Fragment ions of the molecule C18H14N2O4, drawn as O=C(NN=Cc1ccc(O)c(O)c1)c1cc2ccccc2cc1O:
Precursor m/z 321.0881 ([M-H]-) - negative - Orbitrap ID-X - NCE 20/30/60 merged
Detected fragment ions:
41.9982 20.2, 105.0216 2.7, 109.0293 2.2, 133.0166 8.3, 134.0246 55.8, 136.0402 4.0, 141.0342 4.9, 143.0499 31.8, 151.0512 3.8, 168.0452 11.9, 186.0558 62.0, 321.0866 100.0
